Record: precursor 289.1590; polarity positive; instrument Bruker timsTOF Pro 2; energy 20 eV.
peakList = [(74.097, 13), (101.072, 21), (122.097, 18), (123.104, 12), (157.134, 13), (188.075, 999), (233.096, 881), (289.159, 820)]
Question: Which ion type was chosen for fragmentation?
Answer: [M+H]+
Question: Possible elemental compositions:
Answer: C18H21FO2 (-2.9 ppm), C13H24N2O3S (+3.3 ppm), C15H25ClO3 (+8.7 ppm), C10H20N6O4 (-10.0 ppm); 19 CHNOPSFCl formulas within 10 ppm
Question: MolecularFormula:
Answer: C13H24N2O3S
Question: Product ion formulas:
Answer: 233.096 C9H17N2O3S+, 188.075 C8H14NO2S+
Question: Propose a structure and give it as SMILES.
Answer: C(C)(C)(C)NC(=O)CN1CCS(=O)(=O)CC1C1CC1
